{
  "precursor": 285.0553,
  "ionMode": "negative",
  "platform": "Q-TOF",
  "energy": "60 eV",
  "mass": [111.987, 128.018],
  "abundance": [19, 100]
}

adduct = [M-H]-
formula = C11H14N2O5S
precursor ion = C11H13N2O5S-
groups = carboxylic acid, amide, methoxy, morpholine, thiazole
smiles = COCc1nc(C(=O)N2CCOCC2C(=O)O)cs1
